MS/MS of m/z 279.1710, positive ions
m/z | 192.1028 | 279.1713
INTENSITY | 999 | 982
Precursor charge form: [M+H]+
Monoisotopic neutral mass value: 278.1630
Formula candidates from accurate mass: C12H23FN2O4 (-1.7 ppm), C15H22N2O3 (+2.4 ppm), C15H22F4 (-7.3 ppm); 13 CHNOPSFCl formulas within 10 ppm
Chemical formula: C15H22N2O3
Formula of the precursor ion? C15H23N2O3+
2D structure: O=C(Cc1cccc(O)c1)NCCCN1CCOCC1
Annotated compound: 2-(3-hydroxyphenyl)-N-[3-(morpholin-4-yl)propyl]acetamide
Which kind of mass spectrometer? Bruker timsTOF Pro 2
Collision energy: 20 eV
Collision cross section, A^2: 164.3
